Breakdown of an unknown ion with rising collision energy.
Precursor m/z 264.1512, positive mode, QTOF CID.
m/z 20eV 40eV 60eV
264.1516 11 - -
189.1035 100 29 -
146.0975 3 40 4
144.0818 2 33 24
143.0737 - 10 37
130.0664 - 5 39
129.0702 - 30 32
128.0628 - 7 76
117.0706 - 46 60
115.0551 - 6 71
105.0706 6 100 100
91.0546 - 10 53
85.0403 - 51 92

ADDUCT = [M+H]+
FORMULA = C14H18FN3O
SMILES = N(CC1Cc2ccccc2CN1)C(=O)N1CC(F)C1
NAME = 3-fluoro-N-[(1,2,3,4-tetrahydroisoquinolin-3-yl)methyl]azetidine-1-carboxamide
